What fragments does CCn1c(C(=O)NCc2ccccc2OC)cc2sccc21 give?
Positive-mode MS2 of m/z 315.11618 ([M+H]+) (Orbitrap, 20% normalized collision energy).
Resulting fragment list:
121.06476=100
152.05284=3
164.05296=3
178.03236=59
207.05907=12
315.11401=2
